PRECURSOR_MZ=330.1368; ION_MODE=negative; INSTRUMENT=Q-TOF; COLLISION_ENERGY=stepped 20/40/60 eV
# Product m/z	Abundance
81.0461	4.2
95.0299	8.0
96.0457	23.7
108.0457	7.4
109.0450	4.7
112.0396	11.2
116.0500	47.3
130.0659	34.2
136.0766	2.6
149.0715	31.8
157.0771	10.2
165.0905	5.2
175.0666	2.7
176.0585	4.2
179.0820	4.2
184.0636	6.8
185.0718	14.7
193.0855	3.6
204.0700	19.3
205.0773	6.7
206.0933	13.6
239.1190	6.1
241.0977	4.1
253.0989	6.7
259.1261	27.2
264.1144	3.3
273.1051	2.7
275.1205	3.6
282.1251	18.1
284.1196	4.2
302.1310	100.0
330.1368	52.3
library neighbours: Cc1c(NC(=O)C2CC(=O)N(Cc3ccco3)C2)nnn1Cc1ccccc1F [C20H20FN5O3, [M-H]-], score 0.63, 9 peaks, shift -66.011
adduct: [M-H]-
candidate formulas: C16H18FN5O2 (-1.1 ppm), C10H24Cl2FN7 (-4.1 ppm), C10H23ClFN5O4 (+5.5 ppm), C18H21NO5 (+6.4 ppm); 42 CHNOPSFCl formulas within 10 ppm
formula: C16H18FN5O2
fragments: 302.1310 C16H17FN3O2-, 282.1251 C16H16N3O2-, 206.0933 C10H12N3O2-, 112.0396 C5H6NO2-, 96.0457 C5H6NO-
smiles: Cc1c(NC(=O)C2(C)CNC(=O)C2)nnn1Cc1ccccc1F
